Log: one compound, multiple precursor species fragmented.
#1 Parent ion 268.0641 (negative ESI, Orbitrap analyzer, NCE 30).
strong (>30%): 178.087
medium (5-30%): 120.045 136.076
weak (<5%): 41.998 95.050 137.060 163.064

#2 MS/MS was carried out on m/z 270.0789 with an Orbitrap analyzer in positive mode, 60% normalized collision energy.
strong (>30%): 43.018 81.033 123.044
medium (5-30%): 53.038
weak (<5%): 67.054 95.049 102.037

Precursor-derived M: 269.0714 from 268.0641 as [M-H]-, 269.0716 from 270.0789 as [M+H]+.
State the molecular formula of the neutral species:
C12H15NO4S
Fragment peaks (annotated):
from the [M-H]- precursor, 178.087 C10H12NO2-; 136.076 C8H10NO-; 120.045 C7H6NO-
Any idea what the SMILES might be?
C1CC(NC(=O)c2cc(C)oc2C)(C(=O)O)CS1
